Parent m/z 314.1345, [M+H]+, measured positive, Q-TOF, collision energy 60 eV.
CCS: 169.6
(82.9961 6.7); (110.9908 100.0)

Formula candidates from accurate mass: C19H17F2NO (-1.9 ppm), C14H23N3OS2 (-3.3 ppm), C14H20FN3O2S (+3.8 ppm), C9H21ClFN7S (+6.6 ppm); 36 CHNOPSFCl formulas within 10 ppm
Give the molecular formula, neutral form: C14H20FN3O2S
Ion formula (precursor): C14H21FN3O2S+
Elucidated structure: c1cscc1C(=O)N(C)CC(=O)N1CCNCC(C)(F)C1
Name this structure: N-[2-(6-fluoro-6-methyl-1,4-diazepan-1-yl)-2-oxoethyl]-N-methylthiophene-3-carboxamide
